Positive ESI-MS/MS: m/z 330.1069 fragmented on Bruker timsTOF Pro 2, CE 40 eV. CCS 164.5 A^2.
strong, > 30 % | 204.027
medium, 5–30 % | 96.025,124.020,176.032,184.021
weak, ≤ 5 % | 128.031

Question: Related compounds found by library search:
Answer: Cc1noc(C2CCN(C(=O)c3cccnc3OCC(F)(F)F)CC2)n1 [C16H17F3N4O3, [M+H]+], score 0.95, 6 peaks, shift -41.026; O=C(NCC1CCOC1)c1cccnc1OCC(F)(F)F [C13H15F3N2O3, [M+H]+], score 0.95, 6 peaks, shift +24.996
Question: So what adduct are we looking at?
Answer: [M+H]+
Question: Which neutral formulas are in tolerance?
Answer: C14H14F3N3O3 (+2.7 ppm), C13H25Cl2NO2S (+4.0 ppm), C10H13F2N9S (+4.1 ppm), C16H15N3O5 (-4.7 ppm), C11H23NO6S2 (+8.9 ppm); 61 CHNOPSFCl formulas within 10 ppm
Question: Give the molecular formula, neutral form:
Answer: C14H14F3N3O3
Question: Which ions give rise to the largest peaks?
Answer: 204.027 C8H5F3NO2+, 184.021 C8H4F2NO2+, 176.032 C7H5F3NO+
Question: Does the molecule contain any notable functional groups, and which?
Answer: amide, pyridine, trifluoromethyl
Question: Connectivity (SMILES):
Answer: Cc1cc(CN(C)C(=O)c2cccnc2OCC(F)(F)F)no1
Question: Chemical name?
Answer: N-methyl-N-[(5-methyl-1,2-oxazol-3-yl)methyl]-2-(2,2,2-trifluoroethoxy)pyridine-3-carboxamide
